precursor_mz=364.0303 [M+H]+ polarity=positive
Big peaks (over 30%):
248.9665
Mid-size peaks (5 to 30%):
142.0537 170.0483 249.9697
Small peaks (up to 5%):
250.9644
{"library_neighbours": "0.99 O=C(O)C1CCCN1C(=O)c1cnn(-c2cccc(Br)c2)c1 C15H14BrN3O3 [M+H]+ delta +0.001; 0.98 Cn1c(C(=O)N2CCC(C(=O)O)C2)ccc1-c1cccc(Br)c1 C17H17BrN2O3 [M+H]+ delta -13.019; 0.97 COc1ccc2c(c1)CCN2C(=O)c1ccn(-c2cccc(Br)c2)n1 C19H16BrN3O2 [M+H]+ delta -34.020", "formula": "C15H14BrN3O3", "rdbe": "10", "smiles": "O=C(O)C1CCN(C(=O)c2cnn(-c3cccc(Br)c3)c2)C1", "instrument": "Bruker timsTOF Pro 2", "collision_energy": "40 eV", "ccs": "181.1"}
